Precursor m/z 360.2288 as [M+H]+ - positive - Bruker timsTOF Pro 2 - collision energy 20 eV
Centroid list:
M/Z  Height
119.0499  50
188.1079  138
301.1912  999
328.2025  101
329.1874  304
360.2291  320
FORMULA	C20H29N3O3
GROUPS	amide; methoxy; tertiary amine; benzene ring; pyrrolidine
NAME	2-(methoxymethyl)-N-methyl-1-{3-[(pyrrolidin-1-yl)methyl]benzoyl}pyrrolidine-2-carboxamide
SMILES	CNC(=O)C1(COC)CCCN1C(=O)c1cccc(CN2CCCC2)c1
